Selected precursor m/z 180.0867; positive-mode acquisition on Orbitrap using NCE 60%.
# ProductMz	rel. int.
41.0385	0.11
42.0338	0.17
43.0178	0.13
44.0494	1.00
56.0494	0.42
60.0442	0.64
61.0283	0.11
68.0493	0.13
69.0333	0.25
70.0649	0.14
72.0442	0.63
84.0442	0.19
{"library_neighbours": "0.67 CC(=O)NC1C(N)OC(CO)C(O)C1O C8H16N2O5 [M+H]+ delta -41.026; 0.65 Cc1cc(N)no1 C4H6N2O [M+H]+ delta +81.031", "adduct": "[M+H]+", "formula": "C6H13NO5", "class": "Organic oxygen compounds > Organooxygen compounds > Carbohydrates and carbohydrate conjugates", "np_class": "Carbohydrates / Aminosugars and aminoglycosides", "smiles": "NC1C(O)OC(CO)C(O)C1O", "name": "2-Amino-2-Deoxy-D-Glucopyranose", "reported_from": "Escherichia coli"}
